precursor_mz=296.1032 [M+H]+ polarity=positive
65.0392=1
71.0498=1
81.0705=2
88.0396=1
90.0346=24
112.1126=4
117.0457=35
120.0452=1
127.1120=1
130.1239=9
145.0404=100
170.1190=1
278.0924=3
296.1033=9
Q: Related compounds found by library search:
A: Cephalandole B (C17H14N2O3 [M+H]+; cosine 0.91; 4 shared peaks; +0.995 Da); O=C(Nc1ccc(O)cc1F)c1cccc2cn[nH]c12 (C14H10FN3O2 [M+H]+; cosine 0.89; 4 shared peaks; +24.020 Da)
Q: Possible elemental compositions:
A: C16H13N3O3 (+0.8 ppm), C11H22ClN3S2 (+5.3 ppm), C10H15F2N3O5 (-7.0 ppm); 36 CHNOPSFCl formulas within 10 ppm
Q: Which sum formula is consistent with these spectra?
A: C16H13N3O3
Q: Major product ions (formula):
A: 145.0404 C8H5N2O+, 117.0457 C7H5N2+, 90.0346 C6H4N+
Q: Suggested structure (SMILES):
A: C(=O)(OC)c1ccc(NC(=O)c2cn3ccccc3n2)cc1
Q: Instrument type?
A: Bruker timsTOF Pro 2
Q: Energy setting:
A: stepped 20/40/60 eV
Q: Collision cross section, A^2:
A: 171.2
